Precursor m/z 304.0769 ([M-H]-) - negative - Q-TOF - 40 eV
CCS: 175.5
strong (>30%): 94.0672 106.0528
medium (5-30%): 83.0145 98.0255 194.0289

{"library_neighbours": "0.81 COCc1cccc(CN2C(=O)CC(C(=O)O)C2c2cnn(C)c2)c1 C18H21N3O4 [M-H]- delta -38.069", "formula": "C14H15N3O3S", "rdbe": "9", "smiles": "Cn1cc(C2C(C(=O)O)CC(=O)N2Cc2ccsc2)cn1"}
